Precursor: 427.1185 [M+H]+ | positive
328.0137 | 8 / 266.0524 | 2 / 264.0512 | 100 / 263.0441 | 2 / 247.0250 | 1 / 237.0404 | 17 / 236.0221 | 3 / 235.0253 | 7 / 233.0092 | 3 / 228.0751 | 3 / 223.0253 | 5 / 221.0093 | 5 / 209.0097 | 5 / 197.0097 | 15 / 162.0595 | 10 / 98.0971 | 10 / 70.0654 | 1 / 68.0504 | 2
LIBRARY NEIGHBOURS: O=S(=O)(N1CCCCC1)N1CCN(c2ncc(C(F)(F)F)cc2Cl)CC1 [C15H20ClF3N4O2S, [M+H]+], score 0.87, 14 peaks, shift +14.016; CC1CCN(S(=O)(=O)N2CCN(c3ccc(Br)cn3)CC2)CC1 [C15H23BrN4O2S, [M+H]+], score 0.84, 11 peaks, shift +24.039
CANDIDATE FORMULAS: C16H22ClF3N4O2S (+1.9 ppm), C18H21F2N4O2PS (+5.0 ppm), C12H27FN2O9S2 (-7.0 ppm), C14H18N8O6S (+9.9 ppm); 268 CHNOPSFCl formulas within 10 ppm
FORMULA: C16H22ClF3N4O2S
FRAGMENTS: 264.0512 C10H10ClF3N3+, 237.0404 C9H9ClF3N2+, 162.0595 C6H12NO2S+
NAME: 1-({4-[3-chloro-5-(trifluoromethyl)pyridin-2-yl]piperazin-1-yl}sulfonyl)azepane
SMILES: O=S(=O)(N1CCCCCC1)N1CCN(c2ncc(C(F)(F)F)cc2Cl)CC1
INSTRUMENT: Bruker timsTOF Pro 2
COLLISION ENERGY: 40 eV
CCS: 189.5
